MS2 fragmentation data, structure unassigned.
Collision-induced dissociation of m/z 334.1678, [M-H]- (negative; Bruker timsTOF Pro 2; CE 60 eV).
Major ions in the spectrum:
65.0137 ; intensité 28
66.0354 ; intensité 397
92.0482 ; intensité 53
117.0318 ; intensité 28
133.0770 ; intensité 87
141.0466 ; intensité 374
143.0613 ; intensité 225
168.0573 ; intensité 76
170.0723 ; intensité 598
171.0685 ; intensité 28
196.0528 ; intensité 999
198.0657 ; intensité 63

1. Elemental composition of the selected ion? C19H20N5O-
2. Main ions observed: 198.0657 C11H8N3O-; 196.0528 C11H6N3O-; 170.0723 C10H8N3-; 168.0573 C10H6N3-; 133.0770 C8H9N2-; 66.0354 C4H4N-
3. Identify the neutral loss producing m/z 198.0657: C8H12N2
4. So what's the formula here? C19H21N5O
5. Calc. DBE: 12
6. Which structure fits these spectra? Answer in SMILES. O=C(Nc1cnc(-c2ccccc2)nc1)N1CCC(N2CC=CC2)C1
